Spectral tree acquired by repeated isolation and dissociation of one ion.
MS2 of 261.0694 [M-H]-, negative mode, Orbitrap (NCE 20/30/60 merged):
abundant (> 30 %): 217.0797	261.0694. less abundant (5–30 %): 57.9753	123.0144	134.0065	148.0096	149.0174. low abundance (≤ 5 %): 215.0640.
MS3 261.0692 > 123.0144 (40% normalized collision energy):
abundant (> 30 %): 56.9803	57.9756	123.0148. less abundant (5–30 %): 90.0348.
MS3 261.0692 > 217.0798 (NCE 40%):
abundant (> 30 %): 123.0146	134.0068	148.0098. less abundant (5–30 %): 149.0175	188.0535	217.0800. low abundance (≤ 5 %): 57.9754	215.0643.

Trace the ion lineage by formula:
C13H13N2O2S- -(CO2)-> C12H13N2S-
1. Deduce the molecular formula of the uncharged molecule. C13H14N2O2S
2. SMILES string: O=C(O)C1CCN(c2nc3ccccc3s2)CC1
